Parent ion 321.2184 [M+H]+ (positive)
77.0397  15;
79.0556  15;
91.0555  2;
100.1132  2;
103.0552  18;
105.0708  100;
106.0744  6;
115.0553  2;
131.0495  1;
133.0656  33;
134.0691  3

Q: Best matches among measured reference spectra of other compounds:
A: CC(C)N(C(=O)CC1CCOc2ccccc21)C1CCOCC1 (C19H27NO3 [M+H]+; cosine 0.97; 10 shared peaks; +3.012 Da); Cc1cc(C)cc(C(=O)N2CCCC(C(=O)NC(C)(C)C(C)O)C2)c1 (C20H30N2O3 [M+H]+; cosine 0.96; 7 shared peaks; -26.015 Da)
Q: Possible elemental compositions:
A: C11H28N8OS (+1.4 ppm), C18H28N2O3 (+3.5 ppm), C16H30F2N2S (+4.2 ppm), C11H25FN8O2 (+8.3 ppm); 16 CHNOPSFCl formulas within 10 ppm
Q: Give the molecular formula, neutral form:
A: C18H28N2O3
Q: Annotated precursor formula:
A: C18H29N2O3+
Q: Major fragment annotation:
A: 133.0656 C9H9O+; 105.0708 C8H9+; 103.0552 C8H7+; 79.0556 C6H7+; 77.0397 C6H5+
Q: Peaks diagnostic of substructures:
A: 91.0555 = benzyl/tropylium; 77.0397 = phenyl
Q: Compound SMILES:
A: CC(C)(C)C(CCO)NCC(=O)NC1CCOc2ccccc21
Q: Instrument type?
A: Bruker timsTOF Pro 2
Q: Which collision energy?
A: 60 eV
